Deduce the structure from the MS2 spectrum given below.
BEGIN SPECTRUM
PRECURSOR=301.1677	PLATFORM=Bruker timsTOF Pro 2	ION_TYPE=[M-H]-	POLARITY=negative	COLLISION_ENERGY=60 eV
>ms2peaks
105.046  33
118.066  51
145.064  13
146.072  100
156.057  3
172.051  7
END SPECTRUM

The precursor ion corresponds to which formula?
C16H21N4O2-
Assign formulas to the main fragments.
172.051 C9H6N3O-, 146.072 C8H8N3-
Composition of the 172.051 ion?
C9H6N3O-
What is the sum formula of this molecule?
C16H22N4O2
Total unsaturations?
8
Does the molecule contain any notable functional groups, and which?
amide; benzene ring; pyrazole
Deduced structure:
CC(=O)NC(CC(C)C)C(=O)Nc1cc(C)c2cn[nH]c2c1
